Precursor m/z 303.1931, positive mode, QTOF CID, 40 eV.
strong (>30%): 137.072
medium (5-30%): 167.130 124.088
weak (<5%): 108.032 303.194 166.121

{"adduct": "[M+H]+", "formula": "C15H22N6O", "smiles": "CCCc1cc(C(=O)N2CCn3c(nnc3C(C)C)C2)[nH]n1"}
